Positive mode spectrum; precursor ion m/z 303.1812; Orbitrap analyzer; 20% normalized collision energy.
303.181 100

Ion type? [M+H]+. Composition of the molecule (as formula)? C16H22N4O2. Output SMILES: O=C(NC1CC1)C1CN(c2ncnc3c2CCCC3)CCO1. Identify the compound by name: N-cyclopropyl-4-(5,6,7,8-tetrahydroquinazolin-4-yl)morpholine-2-carboxamide.
